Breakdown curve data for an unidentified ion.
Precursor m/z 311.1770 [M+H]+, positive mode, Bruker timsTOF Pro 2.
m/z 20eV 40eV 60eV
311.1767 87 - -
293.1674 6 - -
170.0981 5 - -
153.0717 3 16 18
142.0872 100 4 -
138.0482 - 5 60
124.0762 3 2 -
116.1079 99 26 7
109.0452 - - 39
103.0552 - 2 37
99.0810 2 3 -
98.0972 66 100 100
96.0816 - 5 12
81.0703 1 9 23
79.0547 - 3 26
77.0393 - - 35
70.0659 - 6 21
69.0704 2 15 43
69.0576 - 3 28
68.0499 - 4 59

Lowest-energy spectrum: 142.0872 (C7H12NO2+) on top. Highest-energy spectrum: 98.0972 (C6H12N+) on top.
1. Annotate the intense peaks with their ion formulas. 153.0717 C9H10FO+, 142.0872 C7H12NO2+, 138.0482 C8H7FO+, 116.1079 C6H14NO+, 109.0452 C7H6F+, 98.0972 C6H12N+, 96.0816 C6H10N+, 81.0703 C6H9+
2. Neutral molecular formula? C16H23FN2O3
3. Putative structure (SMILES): COc1cc(CCNC(=O)N2CCC(C(C)O)C2)ccc1F
